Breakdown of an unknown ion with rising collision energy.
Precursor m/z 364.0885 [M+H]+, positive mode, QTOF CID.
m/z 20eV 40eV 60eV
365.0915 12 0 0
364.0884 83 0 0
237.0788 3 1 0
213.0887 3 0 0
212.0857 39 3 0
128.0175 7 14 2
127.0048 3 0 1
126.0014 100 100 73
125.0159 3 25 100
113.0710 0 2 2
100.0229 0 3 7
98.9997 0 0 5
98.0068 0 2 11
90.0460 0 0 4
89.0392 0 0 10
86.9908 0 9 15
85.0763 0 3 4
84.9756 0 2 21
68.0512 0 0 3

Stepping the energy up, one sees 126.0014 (C5H4NOS+) lose its lead to 125.0159 (C7H6Cl+).
{"fragments": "212.0857 C9H14N3OS+; 128.0175 C5H6NOS+; 126.0014 C5H4NOS+; 125.0159 C7H6Cl+; 98.0068 C4H4NS+; 89.0392 C7H5+", "formula": "C17H18ClN3O2S", "smiles": "O=C(c1csnc1C)N1CCN(C(=O)Cc2cccc(Cl)c2)CC1", "name": "2-(3-chlorophenyl)-1-[4-(3-methyl-1,2-thiazole-4-carbonyl)piperazin-1-yl]ethan-1-one"}
